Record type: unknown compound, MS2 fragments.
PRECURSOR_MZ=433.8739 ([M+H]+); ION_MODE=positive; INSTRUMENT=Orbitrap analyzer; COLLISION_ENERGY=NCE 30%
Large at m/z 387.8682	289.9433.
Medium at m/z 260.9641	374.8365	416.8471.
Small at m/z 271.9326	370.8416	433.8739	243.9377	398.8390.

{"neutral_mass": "432.8672", "precursor_ion": "C9H10I2NO3+", "fragments": "387.8682 C8H8I2NO+; 289.9433 C9H7IO3+; 260.9641 C8H8INO+", "neutral_losses": "CH2O2 (formic acid (or H2O + CO)) to 387.8682", "formula": "C9H9I2NO3", "rdbe": "5", "class": "Organic acids and derivatives > Carboxylic acids and derivatives", "np_class": "Amino acids and Peptides; Small peptides", "groups": "carboxylic acid, phenol, primary amine, benzene ring", "name": "3,5-Diiodo-L-tyrosine", "smiles": "NC(Cc1cc(I)c(O)c(I)c1)C(=O)O"}
